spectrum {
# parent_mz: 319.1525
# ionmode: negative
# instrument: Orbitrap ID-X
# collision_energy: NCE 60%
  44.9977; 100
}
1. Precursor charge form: [M+HCOO]-
2. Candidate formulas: C13H18N6O (+0.3 ppm), C13H26N2S2 (+2.0 ppm), C10H19FN6O2 (-3.8 ppm); 6 CHNOPSFCl formulas within 5 ppm
3. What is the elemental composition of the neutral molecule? C13H18N6O
4. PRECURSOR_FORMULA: C14H19N6O3-
5. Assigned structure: CC(C)(NC(N)=O)c1cn(CCc2cccnc2)nn1
